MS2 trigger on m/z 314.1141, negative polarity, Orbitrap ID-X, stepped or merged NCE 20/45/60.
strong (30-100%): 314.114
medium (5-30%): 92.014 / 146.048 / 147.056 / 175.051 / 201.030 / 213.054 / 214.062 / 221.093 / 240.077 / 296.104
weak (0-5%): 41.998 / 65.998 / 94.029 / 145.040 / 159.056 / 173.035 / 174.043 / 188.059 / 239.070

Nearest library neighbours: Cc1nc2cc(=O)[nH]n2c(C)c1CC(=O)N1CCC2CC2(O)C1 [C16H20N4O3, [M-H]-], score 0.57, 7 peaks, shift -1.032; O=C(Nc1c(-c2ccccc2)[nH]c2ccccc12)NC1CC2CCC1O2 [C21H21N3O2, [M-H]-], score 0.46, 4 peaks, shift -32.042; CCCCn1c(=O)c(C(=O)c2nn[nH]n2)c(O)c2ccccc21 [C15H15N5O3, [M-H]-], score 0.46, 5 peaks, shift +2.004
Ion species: [M-H]-
What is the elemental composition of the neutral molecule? C16H17N3O4
Molecular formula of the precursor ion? C16H16N3O4-
Putative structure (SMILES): Cc1nc(-c2ccco2)[nH]c(=O)c1C(=O)N1CCC2CC2(O)C1
